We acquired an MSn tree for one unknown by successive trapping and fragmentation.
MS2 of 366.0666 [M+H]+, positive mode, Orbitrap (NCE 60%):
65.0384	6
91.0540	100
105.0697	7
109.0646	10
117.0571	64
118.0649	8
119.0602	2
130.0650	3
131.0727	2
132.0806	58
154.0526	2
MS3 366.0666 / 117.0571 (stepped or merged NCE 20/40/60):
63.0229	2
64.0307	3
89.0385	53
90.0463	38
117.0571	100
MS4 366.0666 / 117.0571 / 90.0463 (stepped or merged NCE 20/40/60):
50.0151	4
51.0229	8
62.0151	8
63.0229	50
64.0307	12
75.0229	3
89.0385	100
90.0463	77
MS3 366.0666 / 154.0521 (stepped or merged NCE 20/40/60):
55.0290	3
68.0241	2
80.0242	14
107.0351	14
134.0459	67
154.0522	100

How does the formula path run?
C16H17ClN3O3S+, minus C8H10ClN2O3S gives C8H7N+, minus CHN gives C7H6+
1. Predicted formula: C16H16ClN3O3S
2. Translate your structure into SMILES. CC1Cc2ccccc2N1NC(=O)c1ccc(Cl)c(S(N)(=O)=O)c1
3. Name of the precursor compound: Indapamide
